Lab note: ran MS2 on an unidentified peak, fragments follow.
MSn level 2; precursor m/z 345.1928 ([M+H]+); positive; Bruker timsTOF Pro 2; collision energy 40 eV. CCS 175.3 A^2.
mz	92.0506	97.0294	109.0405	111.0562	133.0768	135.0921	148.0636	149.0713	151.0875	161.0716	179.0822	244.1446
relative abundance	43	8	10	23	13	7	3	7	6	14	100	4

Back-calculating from [M+H]+, 345.1928 - 1.0073 yields a neutral mass of 344.1855 Da.
With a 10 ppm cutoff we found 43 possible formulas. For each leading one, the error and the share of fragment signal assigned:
C11H24N10OS 0.0 ppm, 95%
C18H24N4O3 +2.0 ppm, 100%
C12H25N8O2P +5.0 ppm, 100%
C11H21FN10O2 +6.5 ppm, 100%
Result: C18H24N4O3 (+2.0 ppm, RDBE 9). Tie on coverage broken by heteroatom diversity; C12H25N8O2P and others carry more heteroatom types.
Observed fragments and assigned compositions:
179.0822 C9H11N2O2+, loss of C9H14N2O
161.0716 C9H9N2O+, loss of C9H16N2O2
133.0768 C8H9N2+, loss of C10H16N2O3
111.0562 C5H7N2O+, loss of C13H18N2O2
92.0506 C6H6N+, loss of C12H19N3O3
Explained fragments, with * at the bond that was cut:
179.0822 *C(=O)C1CCOC1c1nccn1C
161.0716 *CCN(Cc1cccnc1)C(*)=O
133.0768 *CCN(*)Cc1cccnc1
111.0562 *OC(*)c1nccn1C
Record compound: (2R,3R)-N-(2-methoxyethyl)-2-(1-methyl-1H-imidazol-2-yl)-N-[(pyridin-3-yl)methyl]oxolane-3-carboxamide [C18H24N4O3] COCCN(Cc1cccnc1)C(=O)C1CCOC1c1nccn1C
